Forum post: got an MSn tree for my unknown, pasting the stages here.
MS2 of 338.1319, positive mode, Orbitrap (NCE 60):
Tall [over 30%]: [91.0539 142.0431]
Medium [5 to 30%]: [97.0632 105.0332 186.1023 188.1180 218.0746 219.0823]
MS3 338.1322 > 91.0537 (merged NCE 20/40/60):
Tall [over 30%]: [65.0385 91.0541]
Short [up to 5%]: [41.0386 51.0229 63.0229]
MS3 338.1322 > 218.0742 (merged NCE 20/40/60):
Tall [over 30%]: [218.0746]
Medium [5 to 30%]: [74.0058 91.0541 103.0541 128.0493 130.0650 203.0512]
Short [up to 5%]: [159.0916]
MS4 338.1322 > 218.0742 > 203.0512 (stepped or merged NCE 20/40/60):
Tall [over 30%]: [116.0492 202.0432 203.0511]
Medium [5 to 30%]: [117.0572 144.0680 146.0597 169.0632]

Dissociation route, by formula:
C19H20N3OS+ -(C12H13N3OS)-> C7H7+
C19H20N3OS+ -(C8H8O)-> C11H12N3S+ -(CH3)-> C10H9N3S+
- Which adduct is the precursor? [M+H]+
- Chemical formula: C19H19N3OS
- Give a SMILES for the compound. Cn1c(CCc2ccccc2)nnc1SCC(=O)c1ccccc1
